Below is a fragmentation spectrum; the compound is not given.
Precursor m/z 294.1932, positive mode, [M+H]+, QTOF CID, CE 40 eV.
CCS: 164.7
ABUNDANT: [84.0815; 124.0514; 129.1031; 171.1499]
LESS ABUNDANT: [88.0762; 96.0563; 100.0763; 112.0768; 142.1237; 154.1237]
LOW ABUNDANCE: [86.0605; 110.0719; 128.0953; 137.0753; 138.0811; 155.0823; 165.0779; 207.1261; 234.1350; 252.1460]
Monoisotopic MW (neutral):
293.1852
Which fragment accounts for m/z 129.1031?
C6H13N2O+
Provide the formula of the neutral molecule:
C14H23N5O2
Proper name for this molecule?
2-(3-methyl-1H-1,2,4-triazol-5-yl)-1-[3-methyl-4-(morpholin-4-yl)pyrrolidin-1-yl]ethan-1-one
Identify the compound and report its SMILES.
Cc1n[nH]c(CC(=O)N2CC(C)C(N3CCOCC3)C2)n1
